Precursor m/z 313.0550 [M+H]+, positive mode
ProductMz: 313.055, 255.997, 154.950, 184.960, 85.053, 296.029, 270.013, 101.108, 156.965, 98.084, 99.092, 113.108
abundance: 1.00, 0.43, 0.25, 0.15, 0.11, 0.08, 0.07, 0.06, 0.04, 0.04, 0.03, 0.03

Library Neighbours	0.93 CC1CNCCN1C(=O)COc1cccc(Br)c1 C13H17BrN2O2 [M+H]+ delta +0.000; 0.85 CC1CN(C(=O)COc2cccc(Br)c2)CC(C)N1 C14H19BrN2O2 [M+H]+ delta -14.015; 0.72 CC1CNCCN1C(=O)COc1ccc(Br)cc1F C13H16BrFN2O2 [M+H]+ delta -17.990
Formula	C13H17BrN2O2
Precursor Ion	C13H18BrN2O2+
Fragments	296.029 C13H15BrNO2+; 270.013 C11H13BrNO2+; 255.997 C10H11BrNO2+; 184.960 C7H6BrO+; 156.965 C6H6Br+; 154.950 C6H4Br+; 101.108 C5H13N2+; 85.053 C4H7NO+
Neutral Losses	H3N (ammonia) to 296.029
Smiles	CC1CN(C(=O)COc2cccc(Br)c2)CCN1
Instrument	Bruker timsTOF Pro 2
Collision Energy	20/40/60 eV combined
Ccs	160.9
